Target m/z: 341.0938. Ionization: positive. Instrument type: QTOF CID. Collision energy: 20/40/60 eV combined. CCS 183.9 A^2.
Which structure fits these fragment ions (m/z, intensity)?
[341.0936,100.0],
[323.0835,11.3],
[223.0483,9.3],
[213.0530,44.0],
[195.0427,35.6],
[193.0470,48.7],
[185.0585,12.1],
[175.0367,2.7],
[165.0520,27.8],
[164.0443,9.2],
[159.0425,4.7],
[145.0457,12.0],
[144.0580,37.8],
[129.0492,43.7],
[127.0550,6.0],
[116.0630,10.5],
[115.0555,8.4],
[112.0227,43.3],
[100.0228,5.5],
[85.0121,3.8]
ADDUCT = [M+H]+
FORMULA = C16H15F3N2OS
SMILES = O=C(NCCc1cscn1)C1CC1c1cccc(C(F)(F)F)c1
